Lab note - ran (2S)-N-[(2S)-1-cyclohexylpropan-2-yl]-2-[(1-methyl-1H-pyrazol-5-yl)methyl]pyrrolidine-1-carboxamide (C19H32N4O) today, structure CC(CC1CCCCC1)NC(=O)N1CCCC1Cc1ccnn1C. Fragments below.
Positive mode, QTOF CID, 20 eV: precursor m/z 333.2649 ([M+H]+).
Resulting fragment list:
| m/z (Th) | I(rel) | assignment |
| :--- | :--- | :--- |
| 70.0665 | 6 | C4H8N+ |
| 97.0769 | 22 | C5H9N2+ |
| 166.1347 | 75 | C9H16N3+ |
| 192.1141 | 35 | C10H14N3O+ |
| 209.1411 | 4 | C10H17N4O+ |
| 333.2653 | 100 | C19H33N4O+ |
